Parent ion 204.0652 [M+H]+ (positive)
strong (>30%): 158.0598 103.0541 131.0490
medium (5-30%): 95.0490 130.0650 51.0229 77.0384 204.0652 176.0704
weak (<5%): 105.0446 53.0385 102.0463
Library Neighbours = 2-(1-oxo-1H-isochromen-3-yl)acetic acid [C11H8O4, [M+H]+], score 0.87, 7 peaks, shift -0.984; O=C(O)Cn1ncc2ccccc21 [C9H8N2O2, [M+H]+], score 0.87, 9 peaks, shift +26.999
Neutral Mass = 203.0582
Candidate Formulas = C9H11F2NS (-0.5 ppm), C11H9NO3 (-1.6 ppm), C6H10ClN5O (+2.6 ppm), C5H10N5O2P (+3.5 ppm), C6H9F4NO2 (+4.8 ppm)
Formula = C11H9NO3
Neutral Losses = CO (carbon monoxide) to 176.0704, CH2O2 (formic acid (or H2O + CO)) to 158.0598
Groups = carboxylic acid; benzene ring; pyridine
Smiles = O=C(O)Cc1cc2ccccc2c(=O)[nH]1
Instrument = Orbitrap ID-X, MSn scans merged into one pseudo-MS2
Collision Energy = stepped or merged NCE 20/30/40/60
